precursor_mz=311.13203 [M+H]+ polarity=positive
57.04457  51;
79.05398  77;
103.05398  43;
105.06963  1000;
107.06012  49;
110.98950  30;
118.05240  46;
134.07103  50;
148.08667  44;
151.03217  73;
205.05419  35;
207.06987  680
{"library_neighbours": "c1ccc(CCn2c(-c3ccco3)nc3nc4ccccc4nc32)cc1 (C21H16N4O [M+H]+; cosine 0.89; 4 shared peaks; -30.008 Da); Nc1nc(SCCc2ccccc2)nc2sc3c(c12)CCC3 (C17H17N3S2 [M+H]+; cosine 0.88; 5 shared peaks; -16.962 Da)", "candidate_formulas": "C13H23FO5S (-0.9 ppm), C17H18N4S (-1.5 ppm), C11H17F3N4O3 (-1.7 ppm); 17 CHNOPSFCl formulas within 5 ppm", "formula": "C17H18N4S", "fragments": "207.06987 C9H11N4S+, 205.05419 C9H9N4S+, 105.06963 C8H9+, 103.05398 C8H7+, 79.05398 C6H7+", "smiles": "Cc1ccc(CSc2nnc(-c3ccc(N)cc3)n2C)cc1", "instrument": "Orbitrap ID-X", "collision_energy": "NCE 60%"}
